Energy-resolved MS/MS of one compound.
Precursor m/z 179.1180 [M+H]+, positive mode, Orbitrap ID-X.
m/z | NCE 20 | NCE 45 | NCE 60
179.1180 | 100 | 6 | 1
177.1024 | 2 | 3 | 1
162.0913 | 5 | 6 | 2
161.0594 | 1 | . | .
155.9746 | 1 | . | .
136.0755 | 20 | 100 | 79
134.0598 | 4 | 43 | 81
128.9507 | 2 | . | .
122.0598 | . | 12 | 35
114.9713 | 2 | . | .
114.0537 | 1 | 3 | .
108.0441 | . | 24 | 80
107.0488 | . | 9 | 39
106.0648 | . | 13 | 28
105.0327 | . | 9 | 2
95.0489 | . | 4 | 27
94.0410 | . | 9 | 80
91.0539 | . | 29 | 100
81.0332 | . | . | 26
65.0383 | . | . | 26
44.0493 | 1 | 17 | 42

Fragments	136.0755 C8H10NO+, 134.0598 C8H8NO+, 122.0598 C7H8NO+, 108.0441 C6H6NO+, 107.0488 C7H7O+, 106.0648 C7H8N+, 95.0489 C6H7O+, 94.0410 C6H6O+
Formula	C10H14N2O
Name	1-(4-Hydroxyphenyl)piperazine
Smiles	Oc1ccc(N2CCNCC2)cc1
